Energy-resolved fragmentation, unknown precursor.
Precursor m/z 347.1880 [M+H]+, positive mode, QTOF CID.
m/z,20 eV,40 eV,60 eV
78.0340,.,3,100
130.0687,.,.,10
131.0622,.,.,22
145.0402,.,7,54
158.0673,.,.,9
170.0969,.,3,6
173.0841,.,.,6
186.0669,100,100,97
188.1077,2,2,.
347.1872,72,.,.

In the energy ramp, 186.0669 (C10H8N3O+) starts as the base peak and 78.0340 (C5H4N+) ends as it.
Formula	C21H22N4O
Smiles	c1ccc(-n2ncc(C(=O)N3CCc4cc(C)cc(C)c4C3)c2C)nc1
